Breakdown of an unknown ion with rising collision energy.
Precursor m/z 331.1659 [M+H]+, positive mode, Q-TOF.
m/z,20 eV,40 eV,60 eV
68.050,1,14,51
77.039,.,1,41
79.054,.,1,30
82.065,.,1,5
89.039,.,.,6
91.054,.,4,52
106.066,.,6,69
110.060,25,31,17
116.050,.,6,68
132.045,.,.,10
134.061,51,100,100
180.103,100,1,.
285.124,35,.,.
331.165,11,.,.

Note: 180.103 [C10H14NO2+] is the top peak at low CE, replaced by 134.061 [C8H8NO+] once the energy is high.
formula: C18H22N2O4
smiles: CCOC(=O)c1ccccc1N(C)C(=O)CCc1c(C)noc1C
